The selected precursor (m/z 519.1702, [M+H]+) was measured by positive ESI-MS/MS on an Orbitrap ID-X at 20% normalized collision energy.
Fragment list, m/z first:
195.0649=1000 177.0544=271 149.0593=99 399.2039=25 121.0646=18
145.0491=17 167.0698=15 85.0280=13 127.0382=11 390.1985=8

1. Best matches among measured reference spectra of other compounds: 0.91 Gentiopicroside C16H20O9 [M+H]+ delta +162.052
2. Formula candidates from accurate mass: C19H33ClF6N2OS2 (+0.4 ppm), C22H30O14 (-1.2 ppm), C20H29ClF5N4O2P (-1.5 ppm), C28H27FN4OS2 (+3.7 ppm), C16H28F2N6O9S (+4.4 ppm); 247 CHNOPSFCl formulas within 5 ppm
3. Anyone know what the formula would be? C22H30O14
